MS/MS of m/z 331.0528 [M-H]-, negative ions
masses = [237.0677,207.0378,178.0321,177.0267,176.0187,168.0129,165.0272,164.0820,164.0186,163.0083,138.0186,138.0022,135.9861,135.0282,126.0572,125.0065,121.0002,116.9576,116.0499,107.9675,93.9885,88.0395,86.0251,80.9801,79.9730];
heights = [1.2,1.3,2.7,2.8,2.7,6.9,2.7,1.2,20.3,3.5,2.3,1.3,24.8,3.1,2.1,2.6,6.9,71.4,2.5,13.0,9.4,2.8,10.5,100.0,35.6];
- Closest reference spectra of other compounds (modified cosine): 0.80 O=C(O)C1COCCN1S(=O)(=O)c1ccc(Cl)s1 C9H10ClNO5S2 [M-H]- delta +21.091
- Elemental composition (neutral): C13H17ClN2O4S
- Major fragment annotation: 164.0186 C8H6NOS-; 135.9861 C6H2NOS-; 116.9576 C4H2ClS-; 80.9801 C4HS-; 79.9730 C4S-
- Proposed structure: CN(CC(=O)O)CC1CN(C(=O)c2ccc(Cl)s2)CCO1
- Annotated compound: 2-({[4-(5-chlorothiophene-2-carbonyl)morpholin-2-yl]methyl}(methyl)amino)acetic acid
- Instrument: Bruker timsTOF Pro 2
- Energy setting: 60 eV
- Collision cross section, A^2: 173.9
